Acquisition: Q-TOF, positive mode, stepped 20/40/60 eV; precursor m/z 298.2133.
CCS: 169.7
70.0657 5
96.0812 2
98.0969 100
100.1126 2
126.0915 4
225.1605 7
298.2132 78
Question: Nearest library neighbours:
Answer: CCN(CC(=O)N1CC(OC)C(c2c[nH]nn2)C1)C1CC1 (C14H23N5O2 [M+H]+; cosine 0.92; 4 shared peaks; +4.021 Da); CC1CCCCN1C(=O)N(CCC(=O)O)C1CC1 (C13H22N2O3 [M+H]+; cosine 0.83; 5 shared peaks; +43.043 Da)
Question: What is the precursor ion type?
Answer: [M+H]+
Question: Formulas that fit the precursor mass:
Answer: C12H28FN3O4 (-1.2 ppm), C15H27N3O3 (+2.6 ppm), C13H29F2N3S (+3.4 ppm); 11 CHNOPSFCl formulas within 10 ppm
Question: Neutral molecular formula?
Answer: C15H27N3O3
Question: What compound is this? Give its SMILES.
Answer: CCN(CC(=O)N1CCCC(O)(CC(=O)NC)C1)C1CC1
